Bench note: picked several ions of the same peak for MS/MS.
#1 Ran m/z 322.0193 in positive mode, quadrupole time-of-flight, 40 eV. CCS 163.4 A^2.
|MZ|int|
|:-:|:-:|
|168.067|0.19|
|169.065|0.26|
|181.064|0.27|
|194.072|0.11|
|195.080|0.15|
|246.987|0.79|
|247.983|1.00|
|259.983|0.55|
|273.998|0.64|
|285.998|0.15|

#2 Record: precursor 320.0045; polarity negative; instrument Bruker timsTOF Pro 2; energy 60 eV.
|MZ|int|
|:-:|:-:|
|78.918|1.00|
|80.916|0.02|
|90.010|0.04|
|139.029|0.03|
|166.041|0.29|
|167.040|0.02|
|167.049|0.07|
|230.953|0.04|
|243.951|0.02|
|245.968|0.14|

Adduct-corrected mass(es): 321.0120 from 322.0193 as [M+H]+; 321.0118 from 320.0045 as [M-H]-.
Question: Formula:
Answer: C13H12BrN3O2
Question: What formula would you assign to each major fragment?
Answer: from the [M-H]- precursor, 245.968 C10H5BrN3-; 166.041 C10H4N3-; 78.918 Br-
Question: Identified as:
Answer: 8-bromo-4-[(2,3-dihydroxypropyl)amino]quinoline-3-carbonitrile
Question: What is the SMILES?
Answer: N#Cc1cnc2c(Br)cccc2c1NCC(O)CO
